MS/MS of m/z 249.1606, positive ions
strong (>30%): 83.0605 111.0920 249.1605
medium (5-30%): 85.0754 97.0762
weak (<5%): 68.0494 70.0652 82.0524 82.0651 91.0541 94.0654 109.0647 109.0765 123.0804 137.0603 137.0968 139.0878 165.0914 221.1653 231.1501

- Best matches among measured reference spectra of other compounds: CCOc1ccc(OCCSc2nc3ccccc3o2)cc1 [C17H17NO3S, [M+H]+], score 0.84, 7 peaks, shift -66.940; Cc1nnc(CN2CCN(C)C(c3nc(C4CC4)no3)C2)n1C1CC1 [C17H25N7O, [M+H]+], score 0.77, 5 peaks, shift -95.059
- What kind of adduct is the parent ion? [M+H]+
- Formula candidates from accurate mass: C7H20N8S (+0.6 ppm), C11H21FN2O3 (-1.2 ppm), C14H20N2O2 (+3.4 ppm); 7 CHNOPSFCl formulas within 10 ppm
- Which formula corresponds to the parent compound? C14H20N2O2
- Give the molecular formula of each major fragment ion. 165.0914 C10H13O2+; 111.0920 C6H11N2+; 97.0762 C5H9N2+; 85.0754 C4H9N2+; 83.0605 C4H7N2+
- Can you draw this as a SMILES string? CCc1ccc(C2COCCN2CCCC#N)o1
- Can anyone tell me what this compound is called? 4-[3-(5-ethylfuran-2-yl)morpholin-4-yl]butanenitrile
- Instrument: Bruker timsTOF Pro 2
- Which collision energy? 20/40/60 eV combined
- CCS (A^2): 157.3
